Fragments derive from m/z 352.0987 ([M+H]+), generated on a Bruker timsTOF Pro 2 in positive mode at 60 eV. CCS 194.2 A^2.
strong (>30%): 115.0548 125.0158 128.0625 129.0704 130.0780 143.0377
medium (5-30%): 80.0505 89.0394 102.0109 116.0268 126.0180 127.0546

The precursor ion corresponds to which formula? C17H20Cl2N3O+
The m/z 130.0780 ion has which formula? C10H10+
Precursor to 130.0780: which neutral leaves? C7H10Cl2N3O
What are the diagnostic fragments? 125.0158 = chlorobenzyl
What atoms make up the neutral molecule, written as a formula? C17H19Cl2N3O
Predicted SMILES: c1cc(Cl)ccc1C1CC(NC(=O)Cn2nc(C)c(Cl)c2C)C1
